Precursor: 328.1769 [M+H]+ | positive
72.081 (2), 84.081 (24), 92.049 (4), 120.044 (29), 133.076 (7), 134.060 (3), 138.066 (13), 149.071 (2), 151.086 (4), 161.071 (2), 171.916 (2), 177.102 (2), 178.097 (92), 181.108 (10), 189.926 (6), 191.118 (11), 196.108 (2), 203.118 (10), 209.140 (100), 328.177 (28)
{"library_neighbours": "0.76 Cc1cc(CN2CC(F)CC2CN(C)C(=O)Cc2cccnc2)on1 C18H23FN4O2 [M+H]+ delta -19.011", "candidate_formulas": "C17H21N5O2 (+0.3 ppm), C14H22FN5O3 (-3.2 ppm), C15H26N3O3P (-4.8 ppm); 14 CHNOPSFCl formulas within 5 ppm", "formula": "C17H21N5O2", "precursor_ion": "C17H22N5O2+", "smiles": "COc1nccnc1N1CCC(N(C)C(=O)Cc2cccnc2)C1", "instrument": "Orbitrap ID-X", "collision_energy": "30% (normalized)"}
